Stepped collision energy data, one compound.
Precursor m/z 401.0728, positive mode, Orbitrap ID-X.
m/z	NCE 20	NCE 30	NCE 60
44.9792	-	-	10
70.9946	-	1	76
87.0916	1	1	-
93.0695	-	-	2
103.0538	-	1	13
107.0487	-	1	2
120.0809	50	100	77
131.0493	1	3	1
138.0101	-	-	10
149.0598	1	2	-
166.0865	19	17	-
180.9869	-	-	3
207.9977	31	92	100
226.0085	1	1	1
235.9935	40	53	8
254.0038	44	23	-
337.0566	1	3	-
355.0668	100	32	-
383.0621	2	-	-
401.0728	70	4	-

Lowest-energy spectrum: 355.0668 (C19H16ClN2OS+) on top. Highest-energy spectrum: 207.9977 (C10H7ClNS+) on top.
1. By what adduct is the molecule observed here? [M+H]+
2. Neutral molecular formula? C20H17ClN2O3S
3. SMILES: c1cc(Cl)ccc1-c1nc(CC(=O)NC(Cc2ccccc2)C(=O)O)cs1
